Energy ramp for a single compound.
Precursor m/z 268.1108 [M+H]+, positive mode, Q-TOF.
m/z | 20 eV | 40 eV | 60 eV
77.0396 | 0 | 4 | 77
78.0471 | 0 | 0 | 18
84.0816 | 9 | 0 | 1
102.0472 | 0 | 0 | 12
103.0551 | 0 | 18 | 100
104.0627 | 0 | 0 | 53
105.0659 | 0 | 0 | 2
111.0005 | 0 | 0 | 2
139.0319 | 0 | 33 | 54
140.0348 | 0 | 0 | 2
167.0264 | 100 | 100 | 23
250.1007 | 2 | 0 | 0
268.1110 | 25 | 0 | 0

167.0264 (C9H8ClO+) is most intense at low collision energy but is overtaken by 103.0551 (C8H7+) at high collision energy.
{"formula": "C14H18ClNO2", "smiles": "Cc1cc(Cl)c(C(=O)N2CCCC2CO)cc1C"}
